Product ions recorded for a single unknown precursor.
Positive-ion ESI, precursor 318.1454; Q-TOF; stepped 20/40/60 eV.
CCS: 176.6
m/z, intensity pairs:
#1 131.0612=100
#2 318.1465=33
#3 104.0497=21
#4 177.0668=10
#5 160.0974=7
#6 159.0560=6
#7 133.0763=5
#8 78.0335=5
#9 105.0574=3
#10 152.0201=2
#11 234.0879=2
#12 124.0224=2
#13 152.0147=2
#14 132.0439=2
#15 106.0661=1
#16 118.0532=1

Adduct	[M+H]+
Formula	C16H19N3O4
Name	2-[N-(oxan-4-yl)-2-{pyrazolo[1,5-a]pyridin-3-yl}acetamido]acetic acid
Smiles	O=C(O)CN(C(=O)Cc1cnn2ccccc12)C1CCOCC1
